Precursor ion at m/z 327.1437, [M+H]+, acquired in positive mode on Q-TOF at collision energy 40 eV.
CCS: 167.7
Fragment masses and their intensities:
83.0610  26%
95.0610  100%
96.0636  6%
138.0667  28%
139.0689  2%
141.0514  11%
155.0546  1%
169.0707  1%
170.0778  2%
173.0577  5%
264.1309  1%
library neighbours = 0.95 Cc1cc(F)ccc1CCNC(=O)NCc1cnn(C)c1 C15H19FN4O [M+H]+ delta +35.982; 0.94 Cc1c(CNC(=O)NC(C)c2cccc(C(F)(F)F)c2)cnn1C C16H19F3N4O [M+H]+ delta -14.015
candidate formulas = C17H21ClF2N2 (+0.9 ppm), C15H17F3N4O (+3.0 ppm), C12H26N2O4S2 (+9.3 ppm), C15H23ClN4S (+9.9 ppm); 47 CHNOPSFCl formulas within 10 ppm
formula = C15H17F3N4O
groups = urea; benzene ring; pyrazole; trifluoromethyl
smiles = Cc1cc(C(F)(F)F)ccc1CNC(=O)NCc1cnn(C)c1
